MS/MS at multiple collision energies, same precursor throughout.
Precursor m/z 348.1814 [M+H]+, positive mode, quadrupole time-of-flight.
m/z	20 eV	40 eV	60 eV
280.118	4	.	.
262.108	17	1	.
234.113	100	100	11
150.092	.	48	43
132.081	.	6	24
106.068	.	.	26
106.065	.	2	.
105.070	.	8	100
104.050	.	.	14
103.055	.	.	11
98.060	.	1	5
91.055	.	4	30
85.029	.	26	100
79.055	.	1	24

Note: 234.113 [C13H16NO3+] is the top peak at low CE, replaced by 105.070 [C8H9+] once the energy is high.
{"formula": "C19H25NO5", "smiles": "O=C(O)CC1CN(C(=O)C(OC2CCCC2)c2ccccc2)CCO1"}
